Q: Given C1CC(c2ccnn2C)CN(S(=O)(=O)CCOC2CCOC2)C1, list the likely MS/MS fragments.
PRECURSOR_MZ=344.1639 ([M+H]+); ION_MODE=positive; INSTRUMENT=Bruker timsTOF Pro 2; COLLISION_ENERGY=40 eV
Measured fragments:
70.0652 14
71.0491 58
95.0609 30
109.0764 39
122.0840 21
135.0919 23
137.1082 9
138.0225 12
149.1079 25
150.1038 8
164.1186 13
166.1332 8
178.0537 47
274.1223 100
276.1191 8
344.1638 20
